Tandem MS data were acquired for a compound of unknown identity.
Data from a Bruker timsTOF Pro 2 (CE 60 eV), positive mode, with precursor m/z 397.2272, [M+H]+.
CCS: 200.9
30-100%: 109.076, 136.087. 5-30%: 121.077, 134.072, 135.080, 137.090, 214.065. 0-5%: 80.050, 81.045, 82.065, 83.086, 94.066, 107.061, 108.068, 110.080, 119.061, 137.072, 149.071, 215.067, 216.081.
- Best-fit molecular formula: C19H32N4O3S
- Annotation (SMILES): Cn1ncc2c1CCN(S(C)(=O)=O)C2C(=O)NCC(C)(C)C1CCCCC1
